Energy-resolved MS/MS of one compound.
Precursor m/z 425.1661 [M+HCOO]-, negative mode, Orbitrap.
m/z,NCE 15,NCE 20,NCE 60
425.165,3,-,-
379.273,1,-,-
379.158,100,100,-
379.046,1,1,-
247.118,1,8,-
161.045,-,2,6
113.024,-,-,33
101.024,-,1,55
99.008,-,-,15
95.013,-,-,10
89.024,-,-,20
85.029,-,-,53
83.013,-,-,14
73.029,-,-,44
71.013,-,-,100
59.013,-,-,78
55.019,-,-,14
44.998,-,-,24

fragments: 113.024 C5H5O3-, 101.024 C4H5O3-, 99.008 C4H3O3-, 95.013 C5H3O2-, 89.024 C3H5O3-, 85.029 C4H5O2-, 83.013 C4H3O2-, 73.029 C3H5O2-
formula: C16H28O10
class: Organic oxygen compounds > Organooxygen compounds > Carbohydrates and carbohydrate conjugates
np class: Terpenoids / Monoterpenoids / Acyclic monoterpenoids
smiles: C=CC(C)(C)OC1OC(COC2OCC(O)(CO)C2O)C(O)C(O)C1O
reported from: Glehnia littoralis
